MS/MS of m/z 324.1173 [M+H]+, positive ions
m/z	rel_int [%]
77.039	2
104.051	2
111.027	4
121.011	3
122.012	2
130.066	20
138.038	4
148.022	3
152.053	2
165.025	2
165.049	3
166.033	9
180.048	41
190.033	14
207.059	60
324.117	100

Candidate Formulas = C15H18FN3O2S (-1.1 ppm), C18H17N3OS (+2.4 ppm), C13H17F4N3S (+6.5 ppm), C20H18ClNO (+7.2 ppm); 54 CHNOPSFCl formulas within 10 ppm
Formula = C18H17N3OS
Precursor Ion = C18H18N3OS+
Fragments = 207.059 C10H11N2OS+; 190.033 C10H8NOS+; 130.066 C9H8N+
Diagnostic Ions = 130.066 = indolylmethyl (quinolinium); 77.039 = phenyl
Rdbe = 12
Smiles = [nH]1cc(Cc2nc3sc(C)c(CC)c3c(=O)[nH]2)c2ccccc12
Name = 5-ethyl-2-[(1H-indol-3-yl)methyl]-6-methyl-3H,4H-thieno[2,3-d]pyrimidin-4-one
Instrument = Bruker timsTOF Pro 2
Collision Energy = stepped 20/40/60 eV
Ccs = 177.9
